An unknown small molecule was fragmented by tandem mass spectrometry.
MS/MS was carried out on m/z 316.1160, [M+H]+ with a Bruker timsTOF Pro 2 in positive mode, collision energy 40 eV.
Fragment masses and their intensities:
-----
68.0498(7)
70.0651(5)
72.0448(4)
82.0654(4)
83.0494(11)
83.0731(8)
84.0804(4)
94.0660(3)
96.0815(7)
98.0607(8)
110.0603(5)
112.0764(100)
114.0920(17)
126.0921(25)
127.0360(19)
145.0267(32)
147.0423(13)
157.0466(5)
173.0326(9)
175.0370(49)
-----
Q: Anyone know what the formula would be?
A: C15H16F3NO3
Q: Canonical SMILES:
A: O=C(COc1cccc(C(F)(F)F)c1)N1CC2COCC2C1
